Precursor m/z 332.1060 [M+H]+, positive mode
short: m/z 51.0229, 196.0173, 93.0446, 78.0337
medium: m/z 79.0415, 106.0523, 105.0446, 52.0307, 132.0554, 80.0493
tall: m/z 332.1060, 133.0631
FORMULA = C16H17N3O3S
FRAGMENTS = 196.0173 C7H6N3O2S+; 133.0631 C7H7N3+; 132.0554 C7H6N3+
SMILES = CCOc1ccc(S(=O)(=O)Nc2ccn3nccc3c2)cc1C
INSTRUMENT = Orbitrap ID-X, MSn scans merged into one pseudo-MS2
COLLISION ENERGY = stepped or merged NCE 20/40/45/60
